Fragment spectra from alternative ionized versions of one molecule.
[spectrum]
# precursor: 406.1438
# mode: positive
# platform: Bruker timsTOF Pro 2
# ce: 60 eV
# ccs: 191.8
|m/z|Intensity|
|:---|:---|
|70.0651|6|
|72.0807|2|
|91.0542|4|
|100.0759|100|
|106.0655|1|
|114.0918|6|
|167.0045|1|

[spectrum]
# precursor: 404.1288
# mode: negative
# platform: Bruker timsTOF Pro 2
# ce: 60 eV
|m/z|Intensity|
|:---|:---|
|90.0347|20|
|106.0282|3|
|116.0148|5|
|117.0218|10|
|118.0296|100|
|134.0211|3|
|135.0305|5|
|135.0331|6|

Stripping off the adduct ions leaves 405.1365 from 406.1438 as [M+H]+; 405.1361 from 404.1288 as [M-H]-.
Formula	C19H23N3O5S
Fragments	from the [M+H]+ precursor, 114.0918 C6H12NO+; 100.0759 C5H10NO+; 91.0542 C7H7+; 70.0651 C4H8N+
Smiles	Cc1ccc(S(=O)(=O)N(CCN2CCOCC2)c2ccccc2)cc1[N+](=O)[O-]
